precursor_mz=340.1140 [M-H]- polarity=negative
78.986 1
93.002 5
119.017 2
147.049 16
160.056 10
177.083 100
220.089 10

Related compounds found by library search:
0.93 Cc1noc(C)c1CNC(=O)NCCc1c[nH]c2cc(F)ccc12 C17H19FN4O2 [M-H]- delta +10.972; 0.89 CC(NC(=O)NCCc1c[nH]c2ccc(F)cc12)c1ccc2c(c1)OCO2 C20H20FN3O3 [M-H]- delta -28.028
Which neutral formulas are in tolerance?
C15H20FN3O3S (+1.0 ppm), C14H25ClFNO3S (-4.4 ppm), C7H19ClF3N7O3 (+6.7 ppm), C12H24FN3O3S2 (-8.9 ppm); 63 CHNOPSFCl formulas within 10 ppm
Provide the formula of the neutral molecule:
C15H20FN3O3S
Assign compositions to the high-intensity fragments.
220.089 C11H11FN3O-, 177.083 C10H10FN2-, 93.002 C2H5O2S-
Single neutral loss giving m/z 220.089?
C4H8O2S
Which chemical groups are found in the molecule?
sulfone; urea; benzene ring; indole; aryl fluoride
SMILES:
CC(CS(C)(=O)=O)NC(=O)NCCc1c[nH]c2ccc(F)cc12
Compound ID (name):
1-[2-(5-fluoro-1H-indol-3-yl)ethyl]-3-(1-methanesulfonylpropan-2-yl)urea
Which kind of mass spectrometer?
Bruker timsTOF Pro 2
Which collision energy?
40 eV
CCS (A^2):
187.1
